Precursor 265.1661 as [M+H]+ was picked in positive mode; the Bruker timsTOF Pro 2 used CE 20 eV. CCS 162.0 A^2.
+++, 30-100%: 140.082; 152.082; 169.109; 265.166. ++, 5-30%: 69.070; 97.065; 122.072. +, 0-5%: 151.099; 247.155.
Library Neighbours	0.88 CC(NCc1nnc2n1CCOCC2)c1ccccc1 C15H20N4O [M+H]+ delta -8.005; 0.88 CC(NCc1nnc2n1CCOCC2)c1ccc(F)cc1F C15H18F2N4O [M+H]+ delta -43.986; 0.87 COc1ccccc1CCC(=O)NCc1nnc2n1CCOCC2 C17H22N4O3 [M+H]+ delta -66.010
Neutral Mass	264.1586
Formula	C13H20N4O2
Fragments	169.109 C7H13N4O+; 152.082 C7H10N3O+; 140.082 C6H10N3O+; 97.065 C6H9O+; 69.070 C5H9+
Smiles	O=C(NCC1CCOC1c1ncn[nH]1)C1CCCC1
